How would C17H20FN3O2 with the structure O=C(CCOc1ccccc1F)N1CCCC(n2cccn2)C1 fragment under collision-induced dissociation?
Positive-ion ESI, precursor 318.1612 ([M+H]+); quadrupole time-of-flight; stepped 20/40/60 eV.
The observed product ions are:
84.0809 999 C5H10N+
318.1617 643 C17H21FN3O2+
250.1245 333 C14H17FNO2+
206.1295 122
138.0919 115 C8H12NO+
125.0401 112 C7H6FO+
97.0450 65 C6H6F+
152.1190 48
95.0294 41 C6H4F+
167.0507 32 C9H8FO2+
110.0603 29 C6H8NO+
77.0387 25 C6H5+
